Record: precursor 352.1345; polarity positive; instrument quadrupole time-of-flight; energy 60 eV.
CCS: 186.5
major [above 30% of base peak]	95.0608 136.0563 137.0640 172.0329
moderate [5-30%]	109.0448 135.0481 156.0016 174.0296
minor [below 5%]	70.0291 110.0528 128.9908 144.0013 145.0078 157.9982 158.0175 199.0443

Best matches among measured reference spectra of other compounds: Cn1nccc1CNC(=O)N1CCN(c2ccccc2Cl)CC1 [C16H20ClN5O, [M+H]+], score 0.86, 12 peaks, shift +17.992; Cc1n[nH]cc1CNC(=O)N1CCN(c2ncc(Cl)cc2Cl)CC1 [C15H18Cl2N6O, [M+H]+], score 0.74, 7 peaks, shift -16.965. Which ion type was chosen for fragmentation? [M+H]+. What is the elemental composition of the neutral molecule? C16H19ClFN5O. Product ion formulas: 172.0329 C8H8ClFN+; 158.0175 C7H6ClFN+; 156.0016 C7H4ClFN+; 137.0640 C8H8FN+; 136.0563 C8H7FN+; 135.0481 C8H6FN+; 109.0448 C7H6F+; 95.0608 C5H7N2+. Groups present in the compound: aniline nitrogen, urea, benzene ring, piperazine, pyrazole, aryl fluoride, aryl chloride. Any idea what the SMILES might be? Cc1cc(CNC(=O)N2CCN(c3ccc(F)cc3Cl)CC2)n[nH]1.
